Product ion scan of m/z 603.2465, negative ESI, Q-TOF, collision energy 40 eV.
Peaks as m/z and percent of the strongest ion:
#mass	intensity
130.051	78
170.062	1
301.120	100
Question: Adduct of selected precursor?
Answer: [2M-H]-
Question: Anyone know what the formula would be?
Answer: C16H18N2O4
Question: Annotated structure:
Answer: Cc1ccc2c(CC(=O)N3CCOC(C(=O)O)C3)c[nH]c2c1
